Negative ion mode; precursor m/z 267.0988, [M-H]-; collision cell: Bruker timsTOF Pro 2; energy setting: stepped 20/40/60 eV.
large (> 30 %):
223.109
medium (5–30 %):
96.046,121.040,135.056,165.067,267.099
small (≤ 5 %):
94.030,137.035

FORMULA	C12H16N2O5
SMILES	Cc1noc(C)c1C(=O)N1CCOCC1CC(=O)O
